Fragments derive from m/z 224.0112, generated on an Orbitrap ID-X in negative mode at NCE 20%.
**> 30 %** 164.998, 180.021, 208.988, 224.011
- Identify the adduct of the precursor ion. [M-H]-
- Give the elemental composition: C10H8ClNO3
- MS2 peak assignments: 208.988 C9H4ClNO3-, 180.021 C9H7ClNO-, 164.998 C8H4ClNO-
- Which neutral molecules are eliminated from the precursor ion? CH3 (a methyl radical) to 208.988, CO2 (carbon dioxide) to 180.021
- Any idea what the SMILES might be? COc1cc2c(C(=O)O)c[nH]c2cc1Cl
